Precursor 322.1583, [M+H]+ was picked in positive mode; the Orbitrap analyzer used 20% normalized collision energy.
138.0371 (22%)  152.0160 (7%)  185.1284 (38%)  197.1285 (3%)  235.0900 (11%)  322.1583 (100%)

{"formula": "C16H23N3O2S", "fragments": "235.0900 C12H15N2OS+, 185.1284 C9H17N2O2+, 152.0160 C7H6NOS+, 138.0371 C7H8NS+", "neutral_losses": "C4H9NO (morpholine) to 235.0900", "smiles": "O=C(C1CN(Cc2nc3c(s2)CCC3)CCO1)N1CCCC1", "name": "4-({4H,5H,6H-cyclopenta[d][1,3]thiazol-2-yl}methyl)-2-(pyrrolidine-1-carbonyl)morpholine"}
